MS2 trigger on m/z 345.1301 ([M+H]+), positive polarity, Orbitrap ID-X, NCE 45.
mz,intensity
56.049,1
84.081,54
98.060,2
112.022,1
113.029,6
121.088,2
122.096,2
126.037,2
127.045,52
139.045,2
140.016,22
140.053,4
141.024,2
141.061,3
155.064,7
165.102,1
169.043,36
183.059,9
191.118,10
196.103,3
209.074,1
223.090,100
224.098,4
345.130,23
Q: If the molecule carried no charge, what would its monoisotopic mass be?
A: 344.1228
Q: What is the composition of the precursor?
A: C15H25N2O3S2+
Q: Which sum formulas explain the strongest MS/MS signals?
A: 223.090 C11H15N2OS+; 183.059 C8H11N2OS+; 169.043 C7H9N2OS+; 155.064 C7H11N2S+; 140.016 C6H6NOS+; 127.045 C6H9NS+; 113.029 C5H7NS+; 84.081 C5H10N+
Q: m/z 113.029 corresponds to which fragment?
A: C5H7NS+
Q: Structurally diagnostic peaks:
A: 84.081 = tetrahydropyridinium (piperidine type)
Q: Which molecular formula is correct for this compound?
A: C15H24N2O3S2
Q: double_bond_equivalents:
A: 5
Q: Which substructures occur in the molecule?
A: amide; piperidine; thiazole
Q: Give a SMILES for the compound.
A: C(C(C)C)S(=O)(=O)C1CCN(C(=O)c2sc(C)nc2C)CC1
